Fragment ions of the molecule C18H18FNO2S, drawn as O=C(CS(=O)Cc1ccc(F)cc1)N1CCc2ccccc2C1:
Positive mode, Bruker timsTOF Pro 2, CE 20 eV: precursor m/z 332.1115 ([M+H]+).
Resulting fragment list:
#m/z  intensité  attribution
109.0454  100.0  C7H6F+
132.0816  4.2
141.0176  4.0  C7H6FS+
175.0997  4.9  C11H13NO+
206.0641  9.3
222.0589  5.6  C11H12NO2S+
223.0662  3.9  C11H13NO2S+
332.1120  16.9  C18H19FNO2S+
CCS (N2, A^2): 168.2
